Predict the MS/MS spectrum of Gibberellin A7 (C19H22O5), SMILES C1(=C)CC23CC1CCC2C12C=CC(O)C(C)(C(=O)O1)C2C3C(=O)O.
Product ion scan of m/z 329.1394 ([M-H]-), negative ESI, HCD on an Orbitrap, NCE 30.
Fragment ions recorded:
(211.112;9)[C15H15O-]  (221.133;5)[C17H17-]  (223.148;100)[C17H19-]  (237.128;6)[C17H17O-]  (241.159;5)[C17H21O-]  (255.102;4)[C16H15O3-]  (267.138;3)[C18H19O2-]  (285.149;3)[C18H21O3-]  (329.138;9)[C19H21O5-]
